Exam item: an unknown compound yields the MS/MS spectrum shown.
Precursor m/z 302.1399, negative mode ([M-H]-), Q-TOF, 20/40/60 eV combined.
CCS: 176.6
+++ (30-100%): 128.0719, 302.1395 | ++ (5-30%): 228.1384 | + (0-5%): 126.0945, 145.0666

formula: C17H21NO4
rdbe: 8
smiles: C1COC(CC(=O)N2CCCCC2C(=O)O)c2ccccc21
